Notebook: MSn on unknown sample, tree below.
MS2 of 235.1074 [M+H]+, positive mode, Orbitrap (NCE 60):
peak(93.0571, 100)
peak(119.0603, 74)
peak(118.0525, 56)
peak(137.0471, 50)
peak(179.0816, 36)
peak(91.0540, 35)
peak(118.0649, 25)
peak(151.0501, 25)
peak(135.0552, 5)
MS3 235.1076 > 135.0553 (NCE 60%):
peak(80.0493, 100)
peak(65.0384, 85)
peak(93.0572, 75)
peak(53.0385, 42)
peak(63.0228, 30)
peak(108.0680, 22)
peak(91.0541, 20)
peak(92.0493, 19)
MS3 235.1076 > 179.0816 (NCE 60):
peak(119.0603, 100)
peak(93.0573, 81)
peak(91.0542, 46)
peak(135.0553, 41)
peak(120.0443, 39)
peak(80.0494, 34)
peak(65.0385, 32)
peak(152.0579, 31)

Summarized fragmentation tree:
C12H15N2O3+ -(C5H8O2)-> C7H7N2O+
C12H15N2O3+ -(C3H4O)-> C9H11N2O2+
Q: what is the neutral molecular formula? C12H14N2O3
Which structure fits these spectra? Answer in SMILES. CC1Nc2ccc(C(=O)O)cc2NC(=O)C1C
